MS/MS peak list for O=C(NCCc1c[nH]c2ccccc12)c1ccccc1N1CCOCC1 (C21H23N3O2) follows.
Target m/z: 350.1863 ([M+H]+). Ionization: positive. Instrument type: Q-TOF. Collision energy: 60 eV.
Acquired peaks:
160.0760 (51), 144.0812 (93), 132.0813 (65), 118.0654 (51), 117.0577 (100), 115.0547 (60), 105.0340 (47), 91.0546 (74)
Ion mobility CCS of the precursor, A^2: 179.1
